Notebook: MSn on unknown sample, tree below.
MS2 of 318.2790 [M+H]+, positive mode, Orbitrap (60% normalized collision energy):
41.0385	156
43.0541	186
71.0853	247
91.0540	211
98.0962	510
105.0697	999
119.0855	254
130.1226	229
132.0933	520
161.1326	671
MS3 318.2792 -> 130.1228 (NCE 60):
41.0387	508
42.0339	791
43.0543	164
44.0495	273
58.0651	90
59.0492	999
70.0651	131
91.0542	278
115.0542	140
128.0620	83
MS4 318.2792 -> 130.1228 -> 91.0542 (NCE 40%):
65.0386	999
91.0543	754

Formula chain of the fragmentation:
C21H36NO+ -(C14H20)-> C7H16NO+ -(H9NO)-> C7H7+
{"formula": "C21H35NO", "class": "Benzenoids > Benzene and substituted derivatives > Phenylpropanes", "name": "Amorolfine", "smiles": "CCC(C)(C)c1ccc(CC(C)CN2CC(C)OC(C)C2)cc1"}
